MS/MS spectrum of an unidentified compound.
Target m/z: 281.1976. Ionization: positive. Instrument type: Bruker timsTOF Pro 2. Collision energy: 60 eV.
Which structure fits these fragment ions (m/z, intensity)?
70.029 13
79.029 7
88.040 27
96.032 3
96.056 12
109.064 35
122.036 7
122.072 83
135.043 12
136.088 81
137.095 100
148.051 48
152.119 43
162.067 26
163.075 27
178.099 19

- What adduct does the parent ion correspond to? [M+H]+
- Empirical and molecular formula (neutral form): C14H24N4O2
- Functional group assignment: alcohol, urea
- Structure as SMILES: CC(C)N(CCO)C(=O)Nc1ccc(C(C)(C)C)nn1
